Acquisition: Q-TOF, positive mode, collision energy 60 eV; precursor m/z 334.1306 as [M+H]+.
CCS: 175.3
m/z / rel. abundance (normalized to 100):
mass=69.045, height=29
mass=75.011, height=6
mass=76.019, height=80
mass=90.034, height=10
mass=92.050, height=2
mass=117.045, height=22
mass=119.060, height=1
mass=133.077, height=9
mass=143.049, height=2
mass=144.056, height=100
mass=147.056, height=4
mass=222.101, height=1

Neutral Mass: 333.1226
Formula: C18H15N5O2
Smiles: CN1C(=O)CN(C(=O)c2cc(-n3cccn3)ccn2)c2ccccc21
